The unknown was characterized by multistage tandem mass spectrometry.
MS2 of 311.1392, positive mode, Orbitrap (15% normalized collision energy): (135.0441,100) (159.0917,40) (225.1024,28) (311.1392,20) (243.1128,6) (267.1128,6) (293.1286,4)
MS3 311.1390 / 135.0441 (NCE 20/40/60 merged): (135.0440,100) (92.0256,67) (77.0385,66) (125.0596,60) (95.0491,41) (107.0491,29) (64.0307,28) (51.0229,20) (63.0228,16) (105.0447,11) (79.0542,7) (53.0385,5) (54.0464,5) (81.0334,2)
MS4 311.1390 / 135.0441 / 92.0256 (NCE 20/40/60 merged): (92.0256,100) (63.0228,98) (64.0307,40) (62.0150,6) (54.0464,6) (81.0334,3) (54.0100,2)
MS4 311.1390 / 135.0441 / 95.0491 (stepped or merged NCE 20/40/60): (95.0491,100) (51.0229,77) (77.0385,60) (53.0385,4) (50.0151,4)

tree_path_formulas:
C18H19N2O3+, minus C10H12N2O gives C8H7O2+, minus C2H3O gives C6H4O+
C18H19N2O3+, minus C10H12N2O gives C8H7O2+, minus C2O gives C6H7O+
1. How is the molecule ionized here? [M+H]+
2. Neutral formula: C18H18N2O3
3. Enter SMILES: c1(C(=O)N2c3ccccc3NC(=O)CC2C)cccc(OC)c1
